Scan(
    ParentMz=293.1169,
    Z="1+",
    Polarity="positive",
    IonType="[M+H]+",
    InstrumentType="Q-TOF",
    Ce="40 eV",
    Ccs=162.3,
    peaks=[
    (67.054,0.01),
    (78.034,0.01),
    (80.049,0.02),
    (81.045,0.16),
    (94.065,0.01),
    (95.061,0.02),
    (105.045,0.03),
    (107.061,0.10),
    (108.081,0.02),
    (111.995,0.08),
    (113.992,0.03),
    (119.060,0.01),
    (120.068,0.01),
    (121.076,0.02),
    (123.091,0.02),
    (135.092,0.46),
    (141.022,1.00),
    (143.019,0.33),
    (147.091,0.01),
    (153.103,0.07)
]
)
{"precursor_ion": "C14H18ClN4O+", "fragments": "153.103 C8H13N2O+, 141.022 C6H6ClN2+, 135.092 C8H11N2+, 111.995 C5H3ClN+, 107.061 C6H7N2+, 81.045 C4H5N2+", "formula": "C14H17ClN4O", "rdbe": "8", "smiles": "O1CCCC(CNc2ncccc2Cl)C1c1ccn[nH]1"}
